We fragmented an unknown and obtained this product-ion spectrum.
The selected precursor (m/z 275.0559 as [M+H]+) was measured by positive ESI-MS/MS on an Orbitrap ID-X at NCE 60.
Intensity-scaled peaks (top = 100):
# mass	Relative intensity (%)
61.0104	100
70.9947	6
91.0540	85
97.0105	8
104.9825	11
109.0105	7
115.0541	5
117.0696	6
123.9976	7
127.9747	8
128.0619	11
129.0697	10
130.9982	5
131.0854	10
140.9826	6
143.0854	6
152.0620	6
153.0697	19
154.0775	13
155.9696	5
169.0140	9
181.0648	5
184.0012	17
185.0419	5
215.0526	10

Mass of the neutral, [M+H]+ basis: 275.0559 - 1.0073 = 274.0486 Da
5 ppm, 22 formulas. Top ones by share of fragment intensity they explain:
C15H14OS2 +0.1 ppm, 100%
C7H16ClFN4S2 -1.0 ppm, 54%
C12H12F2O3S +4.0 ppm, 72%
C12H15FO2S2 -4.1 ppm, 85%
C8H6N10S -4.2 ppm, 54%
m/z 181.0648 fits C13H9O+ from C15H14OS2 but has no sub-formula in C12H15FO2S2.
Formula C15H14OS2 matches the most product ion signal (+0.1 ppm, 9 rings plus double bonds).
My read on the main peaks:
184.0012 C8H8OS2+, loss of C7H7
154.0775 C12H10+, loss of C3H5OS2
153.0697 C12H9+, loss of C3H6OS2
128.0619 C10H8+, loss of C5H7OS2
104.9825 C3H5S2+, loss of C12H10O
91.0540 C7H7+, loss of C8H8OS2; benzyl/tropylium
61.0104 C2H5S+, loss of C13H10OS
Spectrum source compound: O=C1C(=Cc2ccccc2)CCC1=C1SCCS1, C15H14OS2.
